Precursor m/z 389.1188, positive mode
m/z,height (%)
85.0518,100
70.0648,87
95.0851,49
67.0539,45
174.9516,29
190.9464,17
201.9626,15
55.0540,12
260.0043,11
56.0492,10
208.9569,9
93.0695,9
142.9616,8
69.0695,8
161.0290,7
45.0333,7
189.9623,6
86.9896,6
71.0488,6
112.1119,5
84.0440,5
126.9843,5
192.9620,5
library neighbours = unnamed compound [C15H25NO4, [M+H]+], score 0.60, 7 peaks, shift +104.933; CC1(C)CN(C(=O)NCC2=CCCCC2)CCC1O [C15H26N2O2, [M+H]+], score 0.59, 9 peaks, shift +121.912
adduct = [M+H]+
formula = C16H24N2O5S2
precursor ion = C16H25N2O5S2+
fragments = 95.0851 C7H11+; 85.0518 C4H7NO+; 70.0648 C4H8N+
diagnostic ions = 70.0648 = pyrrolinium (proline/pyrrolidine immonium)
smiles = CC(O)CC1CCCN1C(=O)c1sccc1S(=O)(=O)N1CCOCC1
instrument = Orbitrap ID-X
collision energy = NCE 60
